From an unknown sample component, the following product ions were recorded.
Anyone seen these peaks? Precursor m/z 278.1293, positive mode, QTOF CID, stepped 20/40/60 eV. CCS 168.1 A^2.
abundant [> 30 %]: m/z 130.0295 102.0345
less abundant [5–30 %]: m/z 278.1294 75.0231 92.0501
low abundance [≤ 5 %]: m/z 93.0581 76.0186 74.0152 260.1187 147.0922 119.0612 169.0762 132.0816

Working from [M+H]+: M = 278.1293 - 1.0073 = 277.1220 Da.
With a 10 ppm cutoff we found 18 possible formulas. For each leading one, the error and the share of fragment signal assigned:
C17H15N3O +1.8 ppm, 100%
C14H16FN3O2 -2.3 ppm, 100%
C15H20NO2P -4.1 ppm, 97%
C16H20ClNO -4.8 ppm, 97%
C10H12FN9 +7.4 ppm, 99%
Same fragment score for C17H15N3O and C14H16FN3O2; reported formula C17H15N3O (error +1.8 ppm, RDBE 12).
With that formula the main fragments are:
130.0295 C8H4NO+, loss of C9H12N2
102.0345 C7H4N+, loss of C10H12N2O
93.0581 C6H7N+, loss of C11H9N2O
92.0501 C6H6N+, loss of C11H10N2O
75.0231 C6H3+, loss of C11H13N3O
Portions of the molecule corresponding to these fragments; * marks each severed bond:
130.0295 *C(=O)c1cccc(C#N)c1
102.0345 *c1cccc(C#N)c1
93.0581 *Cc1ccccn1
92.0501 *Cc1ccccn1
Answer: C17H15N3O, N#Cc1cccc(C(=O)N(Cc2ccccn2)C2CC2)c1
